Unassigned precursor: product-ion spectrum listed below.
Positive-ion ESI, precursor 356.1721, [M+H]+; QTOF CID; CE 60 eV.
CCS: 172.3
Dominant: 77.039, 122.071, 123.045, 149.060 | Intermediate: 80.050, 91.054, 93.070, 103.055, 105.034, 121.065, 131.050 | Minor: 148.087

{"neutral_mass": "355.1644", "formula": "C18H21N5O3", "groups": "aniline nitrogen; urea; benzene ring; piperazine; pyrimidine", "smiles": "O=C(NCc1ccc2c(c1)OCCO2)N1CCN(c2ncccn2)CC1", "name": "N-[(2,3-dihydro-1,4-benzodioxin-6-yl)methyl]-4-(pyrimidin-2-yl)piperazine-1-carboxamide"}
